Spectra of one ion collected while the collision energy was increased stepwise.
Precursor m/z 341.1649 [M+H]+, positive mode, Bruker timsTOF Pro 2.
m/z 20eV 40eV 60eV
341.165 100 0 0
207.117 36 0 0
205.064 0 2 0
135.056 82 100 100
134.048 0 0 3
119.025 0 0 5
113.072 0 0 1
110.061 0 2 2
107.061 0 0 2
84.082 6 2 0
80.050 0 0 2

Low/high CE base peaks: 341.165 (C15H25N4O3S+) / 135.056 (C7H7N2O+).
Q: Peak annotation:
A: 207.117 C8H19N2O2S+; 135.056 C7H7N2O+
Q: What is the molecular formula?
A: C15H24N4O3S
Q: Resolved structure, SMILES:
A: CCS(=O)(=O)N(C)C1CCN(C(=O)Nc2ccnc(C)c2)CC1
